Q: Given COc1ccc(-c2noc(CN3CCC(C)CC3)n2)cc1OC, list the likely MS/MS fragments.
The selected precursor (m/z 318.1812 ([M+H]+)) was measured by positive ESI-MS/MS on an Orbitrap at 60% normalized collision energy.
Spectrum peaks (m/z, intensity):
44.049 = 11 "C2H6N+"
69.070 = 8 "C5H9+"
70.065 = 23 "C4H8N+"
112.112 = 100 "C7H14N+"
